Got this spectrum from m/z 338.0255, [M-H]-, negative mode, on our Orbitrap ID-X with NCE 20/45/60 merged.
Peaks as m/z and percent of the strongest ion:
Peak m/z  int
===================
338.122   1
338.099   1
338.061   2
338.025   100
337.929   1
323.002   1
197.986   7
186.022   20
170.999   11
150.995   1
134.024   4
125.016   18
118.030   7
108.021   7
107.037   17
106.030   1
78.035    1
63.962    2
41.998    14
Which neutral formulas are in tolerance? C15H14ClNO4S (-1.3 ppm), C6H13ClF3N7S2 (+3.9 ppm), C12H15ClFNO5S (-4.6 ppm); 55 CHNOPSFCl formulas within 5 ppm. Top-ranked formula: C15H14ClNO4S. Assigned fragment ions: 197.986 C7H4NO4S-; 186.022 C7H8NO3S-; 170.999 C6H5NO3S-; 125.016 C7H6Cl-; 41.998 CNO-. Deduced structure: COc1ccc(S(=O)(=O)NC(=O)Cc2ccc(Cl)cc2)cc1.
